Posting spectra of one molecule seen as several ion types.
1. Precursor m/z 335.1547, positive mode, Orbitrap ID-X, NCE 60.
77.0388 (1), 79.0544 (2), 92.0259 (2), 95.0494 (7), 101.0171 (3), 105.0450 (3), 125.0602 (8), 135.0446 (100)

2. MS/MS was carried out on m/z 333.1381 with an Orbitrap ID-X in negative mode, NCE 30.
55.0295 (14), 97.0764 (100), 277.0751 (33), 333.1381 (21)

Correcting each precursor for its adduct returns 334.1474 from 335.1547 as [M+H]+, 334.1454 from 333.1381 as [M-H]-.
{"formula": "C16H22N4O2S", "fragments": "from the [M+H]+ precursor, 135.0446 C8H7O2+; 105.0450 C6H5N2+; 95.0494 C6H7O+", "smiles": "CCCCn1c(CNC(=O)c2ccc(OC)cc2)nnc1SC"}
